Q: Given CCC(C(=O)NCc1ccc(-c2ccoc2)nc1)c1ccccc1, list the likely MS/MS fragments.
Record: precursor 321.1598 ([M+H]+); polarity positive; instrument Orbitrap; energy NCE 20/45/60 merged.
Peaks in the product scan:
peak_mz <- c(91.0539, 119.0854, 130.0649, 145.0758, 158.0598, 159.0677, 173.0709, 175.0865, 321.1596)
RelativeIntensity <- c(318, 46, 69, 26, 384, 36, 176, 120, 1000)
ann <- c("C7H7+", "C9H11+", "C9H8N+", "C9H9N2+", "C10H8NO+", "C10H9NO+", "C10H9N2O+", "C10H11N2O+", "C20H21N2O2+")
